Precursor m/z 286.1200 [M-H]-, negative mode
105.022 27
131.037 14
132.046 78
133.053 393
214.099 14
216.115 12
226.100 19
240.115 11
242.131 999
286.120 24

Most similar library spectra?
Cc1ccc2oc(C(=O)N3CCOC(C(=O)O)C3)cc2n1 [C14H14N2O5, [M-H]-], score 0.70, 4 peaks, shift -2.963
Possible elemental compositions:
C15H17N3O3 (+1.0 ppm), C10H18ClN7O (+4.0 ppm), C9H18N7O2P (+4.6 ppm), C13H22NO4P (-4.8 ppm); 29 CHNOPSFCl formulas within 10 ppm
Neutral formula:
C15H17N3O3
Determine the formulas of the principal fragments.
242.131 C14H16N3O-, 133.053 C8H7NO-, 132.046 C8H6NO-
What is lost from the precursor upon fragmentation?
CO2 (carbon dioxide) to 242.131
Connectivity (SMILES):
Cc1cc(CN2CCOc3c(C(=O)O)cccc32)n(C)n1
Instrument:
Bruker timsTOF Pro 2
CE:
20/40/60 eV combined
Collision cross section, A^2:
180.3
